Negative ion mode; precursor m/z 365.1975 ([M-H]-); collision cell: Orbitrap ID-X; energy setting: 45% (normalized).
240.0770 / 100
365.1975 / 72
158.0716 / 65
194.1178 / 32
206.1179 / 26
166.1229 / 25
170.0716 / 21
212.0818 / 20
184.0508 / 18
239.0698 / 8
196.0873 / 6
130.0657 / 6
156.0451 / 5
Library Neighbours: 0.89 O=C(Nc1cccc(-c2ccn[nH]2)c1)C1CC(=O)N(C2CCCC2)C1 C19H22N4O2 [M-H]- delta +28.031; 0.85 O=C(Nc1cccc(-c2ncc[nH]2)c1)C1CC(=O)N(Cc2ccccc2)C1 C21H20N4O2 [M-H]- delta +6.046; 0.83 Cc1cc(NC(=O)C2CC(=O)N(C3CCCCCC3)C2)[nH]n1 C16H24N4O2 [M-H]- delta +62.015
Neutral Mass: 366.2056
Formula: C21H26N4O2
Precursor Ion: C21H25N4O2-
Smiles: CC1CCC(N2CC(C(=O)Nc3cn[nH]c3-c3ccccc3)CC2=O)CC1
